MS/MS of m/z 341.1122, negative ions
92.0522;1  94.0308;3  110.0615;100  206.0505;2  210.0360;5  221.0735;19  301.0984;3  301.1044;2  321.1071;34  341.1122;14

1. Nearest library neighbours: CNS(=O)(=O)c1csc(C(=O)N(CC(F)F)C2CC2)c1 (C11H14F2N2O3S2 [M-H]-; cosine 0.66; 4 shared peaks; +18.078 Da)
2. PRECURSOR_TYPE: [M-H]-
3. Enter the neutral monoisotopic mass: 342.1191
4. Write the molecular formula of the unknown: C16H17F3N2O3
5. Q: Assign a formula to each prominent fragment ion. 321.1071 C16H15F2N2O3-; 221.0735 C11H10FN2O2-; 110.0615 C6H8NO-
6. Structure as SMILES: COc1ccc(C(NC(=O)N(C)Cc2ccco2)C(F)F)cc1F
7. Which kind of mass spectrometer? Bruker timsTOF Pro 2
8. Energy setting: 20 eV
9. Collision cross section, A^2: 178.7
